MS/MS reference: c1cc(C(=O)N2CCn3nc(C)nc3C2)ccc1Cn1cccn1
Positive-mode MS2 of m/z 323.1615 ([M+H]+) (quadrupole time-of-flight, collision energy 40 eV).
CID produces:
dominant: 91.0547 [C7H7+]. intermediate: 118.0418 [C6H4N3+]; 137.0825 [C6H9N4+]; 144.0449 [C9H6NO+]; 144.0811 [C10H10N+]; 172.0762 [C11H10NO+]; 227.1300 [C13H15N4+]. minor: 110.0716 [C5H8N3+]; 119.0494 [C8H7O+]; 157.0769 [C10H9N2+]; 185.0711 [C11H9N2O+]; 255.1246 [C14H15N4O+].
CCS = 167.7
